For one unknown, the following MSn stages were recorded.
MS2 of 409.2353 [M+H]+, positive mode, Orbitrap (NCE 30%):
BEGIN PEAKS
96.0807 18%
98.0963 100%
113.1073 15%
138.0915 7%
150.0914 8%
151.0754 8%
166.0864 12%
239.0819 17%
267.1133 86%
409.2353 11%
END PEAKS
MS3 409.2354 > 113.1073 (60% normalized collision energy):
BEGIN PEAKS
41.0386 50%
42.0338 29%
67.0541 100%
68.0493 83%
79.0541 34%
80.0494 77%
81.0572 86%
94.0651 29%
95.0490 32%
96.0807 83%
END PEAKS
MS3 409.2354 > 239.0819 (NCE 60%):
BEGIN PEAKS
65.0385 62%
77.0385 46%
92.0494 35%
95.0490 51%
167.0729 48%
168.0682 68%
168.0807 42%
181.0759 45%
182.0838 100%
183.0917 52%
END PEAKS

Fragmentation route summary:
C22H29N6O2+ -(C16H16N4O2)-> C6H13N2+
Formula	C22H28N6O2
Smiles	CCOc1cc(CNCC2CCNCC2)ccc1Oc1nnnn1-c1ccccc1
Name	N-{3-ethoxy-4-[(1-phenyl-1H-tetraazol-5-yl)oxy]benzyl}-N-(4-piperidinylmethyl)amine
